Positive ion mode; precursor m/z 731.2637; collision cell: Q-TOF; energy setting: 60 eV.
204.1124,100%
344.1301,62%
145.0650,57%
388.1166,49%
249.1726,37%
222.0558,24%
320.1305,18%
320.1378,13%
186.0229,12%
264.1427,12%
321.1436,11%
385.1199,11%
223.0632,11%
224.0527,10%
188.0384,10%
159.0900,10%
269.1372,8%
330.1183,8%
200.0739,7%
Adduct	[2M+H]+
Neutral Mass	365.1297
Formula	C18H23NO5S
Groups	carboxylic acid, amide, sulfone, benzene ring
Smiles	C1C2(CCC2)CC1(C(=O)O)C(=O)NCc1ccccc1CS(C)(=O)=O
Name	2-({[2-(methanesulfonylmethyl)phenyl]methyl}carbamoyl)spiro[3.3]heptane-2-carboxylic acid
